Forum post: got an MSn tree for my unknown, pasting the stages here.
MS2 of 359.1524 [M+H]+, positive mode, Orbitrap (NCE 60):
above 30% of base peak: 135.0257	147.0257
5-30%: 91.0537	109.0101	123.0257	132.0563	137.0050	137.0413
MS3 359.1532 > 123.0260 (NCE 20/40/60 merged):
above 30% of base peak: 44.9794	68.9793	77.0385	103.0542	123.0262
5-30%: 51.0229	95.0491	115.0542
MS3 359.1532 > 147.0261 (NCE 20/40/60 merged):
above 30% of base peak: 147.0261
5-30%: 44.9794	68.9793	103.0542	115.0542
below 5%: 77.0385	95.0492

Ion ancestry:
C18H23N4O2S+ -(C11H16N4O2)-> C7H7S+
C18H23N4O2S+ -(C9H16N4O2)-> C9H7S+
1. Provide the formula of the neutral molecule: C18H22N4O2S
2. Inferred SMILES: CCSc1ccccc1C(=O)N1CCC(n2cc(NC(C)=O)cn2)C1
